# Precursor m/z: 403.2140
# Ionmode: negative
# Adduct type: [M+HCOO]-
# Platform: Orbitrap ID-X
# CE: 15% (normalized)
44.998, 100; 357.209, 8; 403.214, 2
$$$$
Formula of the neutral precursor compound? C20H27FN4O. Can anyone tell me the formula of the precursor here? C21H28FN4O3-. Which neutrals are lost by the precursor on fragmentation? CH2O2 (formic acid from the adduct) to 357.209. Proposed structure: C1CN(c2cc(F)ncn2)C2CCCC2(NC(=O)C2CC3CCCC32)C1.
